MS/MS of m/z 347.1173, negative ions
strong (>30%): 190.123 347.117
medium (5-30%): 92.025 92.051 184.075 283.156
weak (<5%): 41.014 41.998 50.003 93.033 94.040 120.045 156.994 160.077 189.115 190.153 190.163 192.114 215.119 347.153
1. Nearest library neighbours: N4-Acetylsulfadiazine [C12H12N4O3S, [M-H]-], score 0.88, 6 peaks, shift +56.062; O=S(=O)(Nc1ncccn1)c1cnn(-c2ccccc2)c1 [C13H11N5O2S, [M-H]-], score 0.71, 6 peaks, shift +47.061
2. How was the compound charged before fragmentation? [M-H]-
3. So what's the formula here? C16H20N4O3S
4. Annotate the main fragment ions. 190.123 C12H16NO-; 92.051 C6H6N-; 92.025 C4H2N3-
5. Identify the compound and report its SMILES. CCC(C)(C)C(=O)Nc1ccc(S(=O)(=O)Nc2ncccn2)cc1
6. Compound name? 2,2-dimethyl-N-[4-(pyrimidin-2-ylsulfamoyl)phenyl]butanamide
7. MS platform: Orbitrap ID-X, MSn scans merged into one pseudo-MS2
8. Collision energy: stepped or merged NCE 20/40/45/60
